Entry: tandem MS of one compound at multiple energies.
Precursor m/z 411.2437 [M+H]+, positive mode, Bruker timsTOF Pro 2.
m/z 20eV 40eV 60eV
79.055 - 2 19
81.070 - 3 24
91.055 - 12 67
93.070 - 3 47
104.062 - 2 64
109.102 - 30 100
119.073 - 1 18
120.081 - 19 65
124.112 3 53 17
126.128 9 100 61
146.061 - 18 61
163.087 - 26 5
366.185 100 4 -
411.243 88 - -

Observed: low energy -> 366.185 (C18H28N3O3S+) base peak; high energy -> 109.102 (C8H13+) base peak.
Q: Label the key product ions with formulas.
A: 366.185 C18H28N3O3S+; 163.087 C9H11N2O+; 146.061 C9H8NO+; 126.128 C8H16N+; 124.112 C8H14N+; 120.081 C8H10N+; 119.073 C8H9N+; 109.102 C8H13+
Q: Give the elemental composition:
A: C20H34N4O3S
Q: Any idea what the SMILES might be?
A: c1cc(CS(=O)(=O)NC)ccc1CNC(=O)NCC1(N(C)C)CCCCCC1
